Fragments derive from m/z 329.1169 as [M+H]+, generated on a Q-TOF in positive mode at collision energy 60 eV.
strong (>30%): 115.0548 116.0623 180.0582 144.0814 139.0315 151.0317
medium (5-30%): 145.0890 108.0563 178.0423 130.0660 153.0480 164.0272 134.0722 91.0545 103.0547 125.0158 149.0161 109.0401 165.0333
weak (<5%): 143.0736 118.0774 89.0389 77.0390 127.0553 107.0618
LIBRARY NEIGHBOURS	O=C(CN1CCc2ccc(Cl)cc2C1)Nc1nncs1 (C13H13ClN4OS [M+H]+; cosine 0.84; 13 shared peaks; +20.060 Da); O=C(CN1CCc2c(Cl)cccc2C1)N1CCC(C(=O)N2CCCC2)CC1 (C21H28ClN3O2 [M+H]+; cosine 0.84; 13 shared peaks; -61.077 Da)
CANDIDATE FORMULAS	C13H18FN4O3P (-1.3 ppm), C17H17ClN4O (+1.6 ppm), C15H21FN2OS2 (+5.2 ppm); 68 CHNOPSFCl formulas within 10 ppm
FORMULA	C17H17ClN4O
FRAGMENTS	180.0582 C10H11ClN+, 116.0623 C9H8+, 115.0548 C9H7+
GROUPS	tertiary amine, benzene ring, pyrazole, aryl chloride
SMILES	n1(C)cc(-c2cc(CN3CCc4c(Cl)cccc4C3)on2)cn1
